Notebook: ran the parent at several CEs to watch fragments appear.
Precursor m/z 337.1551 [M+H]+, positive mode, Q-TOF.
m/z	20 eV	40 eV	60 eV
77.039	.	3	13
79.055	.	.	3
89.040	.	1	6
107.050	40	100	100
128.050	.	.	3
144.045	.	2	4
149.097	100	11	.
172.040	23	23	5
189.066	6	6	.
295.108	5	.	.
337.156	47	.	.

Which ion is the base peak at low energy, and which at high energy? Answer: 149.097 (C10H13O+) and 107.050 (C7H7O+), respectively.
{"fragments": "172.040 C10H6NO2+, 149.097 C10H13O+, 107.050 C7H7O+, 77.039 C6H5+", "formula": "C20H20N2O3", "smiles": "CCCOc1ccc(CNC(=O)c2c[nH]c(=O)c3ccccc23)cc1", "name": "1-oxo-N-[(4-propoxyphenyl)methyl]-1,2-dihydroisoquinoline-4-carboxamide"}
